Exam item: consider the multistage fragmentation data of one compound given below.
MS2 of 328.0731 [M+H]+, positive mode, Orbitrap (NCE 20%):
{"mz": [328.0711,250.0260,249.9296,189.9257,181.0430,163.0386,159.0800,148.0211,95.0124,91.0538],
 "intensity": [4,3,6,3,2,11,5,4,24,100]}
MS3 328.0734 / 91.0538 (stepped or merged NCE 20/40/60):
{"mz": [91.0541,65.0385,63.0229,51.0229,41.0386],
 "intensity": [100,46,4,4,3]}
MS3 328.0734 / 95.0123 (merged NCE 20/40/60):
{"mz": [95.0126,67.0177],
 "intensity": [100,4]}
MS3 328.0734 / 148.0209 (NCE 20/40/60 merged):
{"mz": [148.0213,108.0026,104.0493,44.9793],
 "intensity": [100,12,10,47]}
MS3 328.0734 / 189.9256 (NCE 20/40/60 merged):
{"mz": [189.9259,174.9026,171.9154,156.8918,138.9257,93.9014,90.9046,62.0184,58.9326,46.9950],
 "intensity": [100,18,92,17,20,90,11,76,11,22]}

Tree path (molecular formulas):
C18H15ClNO3+, minus C11H8ClNO3 gives C7H7+
C18H15ClNO3+, minus C13H12ClNO gives C5H3O2+
Neutral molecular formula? C18H14ClNO3. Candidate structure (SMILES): c1(Cl)ccc(OCc2ccccc2)c(NC(=O)c2ccco2)c1.
